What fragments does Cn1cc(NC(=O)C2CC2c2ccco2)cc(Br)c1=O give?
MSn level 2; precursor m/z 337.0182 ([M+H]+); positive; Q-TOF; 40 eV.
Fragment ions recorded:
ABUNDANT, >30% | 202.982
LESS ABUNDANT, 5-30% | 228.961,124.063,79.055,107.049,77.039
Ion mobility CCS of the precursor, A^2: 174.0
